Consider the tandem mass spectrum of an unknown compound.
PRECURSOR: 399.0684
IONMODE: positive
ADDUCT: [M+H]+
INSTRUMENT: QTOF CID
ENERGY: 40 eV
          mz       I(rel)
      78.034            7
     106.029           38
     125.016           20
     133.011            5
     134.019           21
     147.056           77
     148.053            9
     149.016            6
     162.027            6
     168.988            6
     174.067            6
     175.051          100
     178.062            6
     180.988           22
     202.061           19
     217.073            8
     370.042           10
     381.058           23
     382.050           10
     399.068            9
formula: C19H15ClN4O2S
groups: amide, benzene ring, pyridine, thiazole, aryl chloride
smiles: Cc1cc(C(=O)Nc2ncc(Cc3cccc(Cl)c3)s2)c2c(C)noc2n1
